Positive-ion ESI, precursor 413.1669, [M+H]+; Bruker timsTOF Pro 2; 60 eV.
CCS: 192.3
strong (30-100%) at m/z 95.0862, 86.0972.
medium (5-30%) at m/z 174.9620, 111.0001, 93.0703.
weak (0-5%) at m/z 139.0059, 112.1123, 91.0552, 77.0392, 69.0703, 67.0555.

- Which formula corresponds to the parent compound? C20H29ClN2O3S
- Identify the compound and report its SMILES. C(C(=O)NCC1(N2CCCCC2)CCCCC1)S(=O)(=O)c1ccc(Cl)cc1
